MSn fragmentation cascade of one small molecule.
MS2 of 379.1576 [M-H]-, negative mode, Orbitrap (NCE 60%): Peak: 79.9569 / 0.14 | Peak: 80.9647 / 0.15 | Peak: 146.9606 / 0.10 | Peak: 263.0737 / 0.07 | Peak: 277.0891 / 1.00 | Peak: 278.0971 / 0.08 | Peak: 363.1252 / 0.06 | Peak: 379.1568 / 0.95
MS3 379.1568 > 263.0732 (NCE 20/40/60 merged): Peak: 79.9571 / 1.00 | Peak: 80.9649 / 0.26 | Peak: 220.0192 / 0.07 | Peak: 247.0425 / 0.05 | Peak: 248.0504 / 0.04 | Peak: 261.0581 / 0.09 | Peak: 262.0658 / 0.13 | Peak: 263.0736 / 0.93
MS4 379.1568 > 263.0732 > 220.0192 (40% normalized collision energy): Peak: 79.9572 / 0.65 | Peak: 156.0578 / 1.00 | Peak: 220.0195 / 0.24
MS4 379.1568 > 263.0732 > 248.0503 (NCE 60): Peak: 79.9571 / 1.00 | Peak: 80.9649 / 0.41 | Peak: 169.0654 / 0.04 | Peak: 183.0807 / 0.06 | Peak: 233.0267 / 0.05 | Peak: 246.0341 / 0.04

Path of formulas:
C20H27O5S- -(C6H12O2)-> C14H15O3S- -(C3H7)-> C11H8O3S-
C20H27O5S- -(C6H12O2)-> C14H15O3S- -(CH3)-> C13H12O3S-
Which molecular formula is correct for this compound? C20H28O5S
Report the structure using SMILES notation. CC(C)c1cc2c(cc1S(=O)(=O)O)C1(C)CCCC(C)(C(=O)O)C1CC2
Chemical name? Ecabet
